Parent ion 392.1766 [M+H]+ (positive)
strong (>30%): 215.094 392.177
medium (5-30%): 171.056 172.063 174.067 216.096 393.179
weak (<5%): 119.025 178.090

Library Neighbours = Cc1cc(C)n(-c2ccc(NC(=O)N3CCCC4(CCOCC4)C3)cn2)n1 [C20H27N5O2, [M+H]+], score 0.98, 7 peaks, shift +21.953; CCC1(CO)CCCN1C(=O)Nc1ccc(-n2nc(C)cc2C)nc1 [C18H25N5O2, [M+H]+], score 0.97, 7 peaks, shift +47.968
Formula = C18H25N5O3S
Precursor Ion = C18H26N5O3S+
Fragments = 215.094 C11H11N4O+; 174.067 C9H8N3O+; 171.056 C10H7N2O+
Smiles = C1CCC(CS(C)(=O)=O)N(C(=O)Nc2ccc(-n3nc(C)cc3C)nc2)C1
Name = N-[6-(3,5-dimethyl-1H-pyrazol-1-yl)pyridin-3-yl]-2-(methanesulfonylmethyl)piperidine-1-carboxamide
Instrument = Bruker timsTOF Pro 2
Collision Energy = 20/40/60 eV combined
